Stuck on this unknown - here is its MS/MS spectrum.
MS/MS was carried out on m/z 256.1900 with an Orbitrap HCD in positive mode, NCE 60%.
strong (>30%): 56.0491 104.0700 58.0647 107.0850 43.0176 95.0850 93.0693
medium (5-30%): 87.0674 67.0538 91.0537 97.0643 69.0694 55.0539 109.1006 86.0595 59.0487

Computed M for [M+H]+: 256.1900 - 1.0073 = 255.1827
There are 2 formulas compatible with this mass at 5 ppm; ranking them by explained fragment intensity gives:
C14H25NO3 -2.8 ppm, 97%
C7H22FN7O2 +3.2 ppm, 41%
Only C14H25NO3 explains m/z 109.1006, assigning it to C8H13+; C7H22FN7O2 does not.
Fragment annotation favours C14H25NO3, with a -2.8 ppm error and RDBE of 3.
Reading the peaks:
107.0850 C8H11+, loss of C6H15NO3
104.0700 C4H10NO2+, loss of C10H16O
58.0647 C3H8N+, loss of C11H18O3
56.0491 C3H6N+, loss of C11H20O3
43.0176 C2H3O+, loss of C12H23NO2
Each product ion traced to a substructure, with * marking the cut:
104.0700 *[N+]1([O-])CCOCC1
Everything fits C=C(C)C1CCC(C)(O)C([N+]2([O-])CCOCC2)C1, a C14H25NO3 molecule.
The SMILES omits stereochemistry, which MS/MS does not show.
